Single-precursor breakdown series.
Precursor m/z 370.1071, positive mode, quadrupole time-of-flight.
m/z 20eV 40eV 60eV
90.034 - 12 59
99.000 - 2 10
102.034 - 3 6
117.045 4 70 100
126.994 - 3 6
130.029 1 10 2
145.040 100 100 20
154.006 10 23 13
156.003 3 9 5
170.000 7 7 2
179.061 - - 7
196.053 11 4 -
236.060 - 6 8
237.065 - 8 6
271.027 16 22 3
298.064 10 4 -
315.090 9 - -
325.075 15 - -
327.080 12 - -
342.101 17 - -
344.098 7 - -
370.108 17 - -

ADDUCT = [M+H]+
FORMULA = C18H16ClN5O2
SMILES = CCC1CN(C(=O)c2cccc(-n3cnnn3)c2)c2cccc(Cl)c2O1
